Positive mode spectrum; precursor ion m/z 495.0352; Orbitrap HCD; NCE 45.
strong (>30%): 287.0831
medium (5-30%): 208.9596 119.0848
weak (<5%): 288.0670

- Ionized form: [M+H]+
- What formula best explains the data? C24H16BrFN2O4
- Canonical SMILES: O=C(O)Cc1ccc2oc(-c3ccc(NC(=O)C=Cc4ccc(Br)cc4)c(F)c3)nc2c1
